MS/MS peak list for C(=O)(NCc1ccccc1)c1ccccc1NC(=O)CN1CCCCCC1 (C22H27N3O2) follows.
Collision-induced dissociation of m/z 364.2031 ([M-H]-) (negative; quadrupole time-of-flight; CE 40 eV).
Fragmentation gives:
s (above 30% of base peak)	92.0510 [C6H6N-]	225.1033 [C14H13N2O-]
m (5-30%)	104.0507 [C7H6N-]	208.0761 [C14H10NO-]
w (below 5%)	132.0446 [C8H6NO-]	231.1471
